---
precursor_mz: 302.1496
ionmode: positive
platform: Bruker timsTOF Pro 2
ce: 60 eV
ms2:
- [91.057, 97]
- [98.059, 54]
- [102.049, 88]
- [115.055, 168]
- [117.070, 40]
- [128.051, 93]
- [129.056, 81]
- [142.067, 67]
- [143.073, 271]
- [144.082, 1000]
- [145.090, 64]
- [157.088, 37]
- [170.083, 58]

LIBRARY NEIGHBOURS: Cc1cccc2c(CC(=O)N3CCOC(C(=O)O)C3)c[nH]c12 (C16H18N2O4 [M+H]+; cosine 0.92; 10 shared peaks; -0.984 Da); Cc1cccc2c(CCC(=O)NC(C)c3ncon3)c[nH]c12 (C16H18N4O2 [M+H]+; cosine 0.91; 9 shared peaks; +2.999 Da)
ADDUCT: [M+H]+
FORMULA: C16H19N3O3
FRAGMENTS: 144.082 C10H10N+, 143.073 C10H9N+, 115.055 C9H7+
GROUPS: amide; benzene ring; indole
SMILES: Cc1ccc2c(CC(=O)NC3(C(N)=O)CCOC3)c[nH]c2c1
